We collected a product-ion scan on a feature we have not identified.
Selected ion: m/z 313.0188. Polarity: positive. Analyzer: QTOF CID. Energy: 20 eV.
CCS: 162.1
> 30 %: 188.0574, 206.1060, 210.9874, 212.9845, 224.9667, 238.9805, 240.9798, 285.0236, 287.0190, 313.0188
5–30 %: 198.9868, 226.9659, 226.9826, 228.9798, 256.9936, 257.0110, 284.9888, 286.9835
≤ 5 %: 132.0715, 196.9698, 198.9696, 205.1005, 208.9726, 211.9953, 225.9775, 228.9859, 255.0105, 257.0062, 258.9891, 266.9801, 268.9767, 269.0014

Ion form [M+H]+; neutral M computed as 313.0188 - 1.0073 = 312.0115.
The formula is C12H13BrN2O3 (+1.8 ppm, RDBE 7).
Peak-by-peak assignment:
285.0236 C11H14BrN2O2+, loss of carbon monoxide (CO)
284.9888 C10H10BrN2O3+, loss of ethylene (C2H4)
238.9805 C9H8BrN2O+, loss of C3H6O2
226.9826 C8H8BrN2O+, loss of C4H6O2
224.9667 C8H6BrN2O+, loss of C4H8O2
210.9874 C8H8BrN2+, loss of C4H6O3
206.1060 C11H14N2O2+, loss of CBrO
198.9868 C7H8BrN2+, loss of C5H6O3
188.0574 C10H8N2O2+, loss of C2H6BrO
Assign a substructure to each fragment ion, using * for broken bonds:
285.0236 *CN(C(=O)COCC)c1ccc(Br)cc1N*
284.9888 *OCC(=O)N1CC(=O)Nc2cc(Br)ccc21
226.9826 *N1CC(=O)Nc2cc(Br)ccc21
224.9667 *N1CC(=O)Nc2cc(Br)ccc21
The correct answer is 7-bromo-4-(2-ethoxyacetyl)-1,2,3,4-tetrahydroquinoxalin-2-one, C12H13BrN2O3, SMILES CCOCC(=O)N1CC(=O)Nc2cc(Br)ccc21.
